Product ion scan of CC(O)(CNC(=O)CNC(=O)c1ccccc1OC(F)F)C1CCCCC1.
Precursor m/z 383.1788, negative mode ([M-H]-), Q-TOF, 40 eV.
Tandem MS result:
{74.025, 3} {93.035, 7}[C6H5O-] {104.051, 4}[C7H6N-] {132.045, 3}[C8H6NO-] {137.025, 20} {150.057, 15}[C8H8NO2-] {176.036, 4}[C9H6NO3-] {207.078, 4}[C10H11N2O3-] {213.161, 5}[C11H21N2O2-] {223.145, 4}[C12H19N2O2-] {258.150, 3} {276.161, 9} {333.182, 100}[C18H25N2O4-]
